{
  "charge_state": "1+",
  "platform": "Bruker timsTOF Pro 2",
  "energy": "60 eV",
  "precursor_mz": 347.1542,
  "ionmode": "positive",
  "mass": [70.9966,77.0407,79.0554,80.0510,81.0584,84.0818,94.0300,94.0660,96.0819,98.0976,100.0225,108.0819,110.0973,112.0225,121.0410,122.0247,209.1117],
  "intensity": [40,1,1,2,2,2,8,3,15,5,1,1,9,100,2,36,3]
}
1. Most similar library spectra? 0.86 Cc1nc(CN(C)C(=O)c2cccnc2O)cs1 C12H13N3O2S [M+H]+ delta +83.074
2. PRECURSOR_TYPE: [M+H]+
3. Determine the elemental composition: C17H22N4O2S
4. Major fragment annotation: 122.0247 C6H4NO2+, 112.0225 C5H6NS+, 110.0973 C7H12N+, 96.0819 C6H10N+, 94.0300 C5H4NO+
5. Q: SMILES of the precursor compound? Cc1nc(CN2CCC(CNC(=O)c3cccnc3O)CC2)cs1
6. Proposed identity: 2-hydroxy-N-({1-[(2-methyl-1,3-thiazol-4-yl)methyl]piperidin-4-yl}methyl)pyridine-3-carboxamide
